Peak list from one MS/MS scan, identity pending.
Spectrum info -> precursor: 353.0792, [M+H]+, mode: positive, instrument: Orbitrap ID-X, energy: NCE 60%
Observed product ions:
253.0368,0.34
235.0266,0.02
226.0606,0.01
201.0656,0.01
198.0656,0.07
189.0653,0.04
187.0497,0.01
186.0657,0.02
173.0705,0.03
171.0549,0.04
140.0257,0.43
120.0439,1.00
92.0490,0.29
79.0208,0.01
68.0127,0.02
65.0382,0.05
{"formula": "C18H13ClN4O2", "groups": "ketone, aniline nitrogen, benzene ring, pyrimidine, aryl chloride", "smiles": "NC1=C(c2nc(=O)c3ccccc3[nH]2)C(=O)CN1c1ccc(Cl)cc1"}
